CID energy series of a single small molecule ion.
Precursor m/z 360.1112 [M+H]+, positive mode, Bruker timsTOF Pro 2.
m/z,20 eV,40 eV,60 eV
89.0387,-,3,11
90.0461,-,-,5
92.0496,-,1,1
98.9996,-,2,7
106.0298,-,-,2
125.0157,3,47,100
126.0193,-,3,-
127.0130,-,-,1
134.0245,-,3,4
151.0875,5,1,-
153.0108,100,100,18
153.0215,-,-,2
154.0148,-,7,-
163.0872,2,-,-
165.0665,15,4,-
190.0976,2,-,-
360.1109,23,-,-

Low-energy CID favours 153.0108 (C8H6ClO+), whereas high-energy CID favours 125.0157 (C7H6Cl+).
Major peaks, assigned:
165.0665 C8H9N2O2+, 153.0108 C8H6ClO+, 125.0157 C7H6Cl+, 89.0387 C7H5+
Provide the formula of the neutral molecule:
C18H18ClN3O3
In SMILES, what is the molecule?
CNC(=O)c1ncoc1C1C2CC1N(C(=O)c1cc(Cl)ccc1C)C2
